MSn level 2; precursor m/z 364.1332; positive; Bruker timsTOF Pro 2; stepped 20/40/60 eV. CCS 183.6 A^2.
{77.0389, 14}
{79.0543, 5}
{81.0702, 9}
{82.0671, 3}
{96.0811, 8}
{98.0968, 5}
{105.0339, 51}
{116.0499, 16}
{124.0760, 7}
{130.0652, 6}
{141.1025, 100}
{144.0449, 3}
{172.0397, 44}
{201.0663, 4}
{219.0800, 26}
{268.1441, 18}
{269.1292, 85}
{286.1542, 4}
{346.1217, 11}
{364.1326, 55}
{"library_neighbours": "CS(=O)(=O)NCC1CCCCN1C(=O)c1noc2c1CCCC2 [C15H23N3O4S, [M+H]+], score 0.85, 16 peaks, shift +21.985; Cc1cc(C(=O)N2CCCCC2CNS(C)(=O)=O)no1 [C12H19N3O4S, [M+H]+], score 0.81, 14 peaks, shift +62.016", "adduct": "[M+H]+", "formula": "C17H21N3O4S", "rdbe": "9", "smiles": "CS(=O)(=O)NCC1CCCCN1C(=O)c1cc(-c2ccccc2)on1"}
